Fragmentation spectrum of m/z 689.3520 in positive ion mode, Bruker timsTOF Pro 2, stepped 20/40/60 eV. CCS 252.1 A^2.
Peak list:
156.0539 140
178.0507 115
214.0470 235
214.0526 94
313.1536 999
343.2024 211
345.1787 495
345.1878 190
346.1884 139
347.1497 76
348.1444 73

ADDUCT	[2M+H]+
FORMULA	C19H24N2O4
GROUPS	amide, methoxy, benzene ring, furan
SMILES	c1ccc(NC(=O)c2ccco2)cc1C(=O)NCC(CC)(CC)OC
NAME	N-{3-[(2-ethyl-2-methoxybutyl)carbamoyl]phenyl}furan-2-carboxamide
